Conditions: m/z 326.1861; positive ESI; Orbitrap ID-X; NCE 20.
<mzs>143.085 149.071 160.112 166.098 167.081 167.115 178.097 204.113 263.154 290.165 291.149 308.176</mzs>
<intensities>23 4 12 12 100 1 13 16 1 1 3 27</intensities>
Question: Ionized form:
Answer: [M+H]+
Question: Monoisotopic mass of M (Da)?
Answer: 325.1790
Question: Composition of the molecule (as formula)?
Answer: C19H23N3O2
Question: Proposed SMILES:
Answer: O=C(NCC1(C(O)c2ccccc2)CC1)c1n[nH]c2c1CCCC2
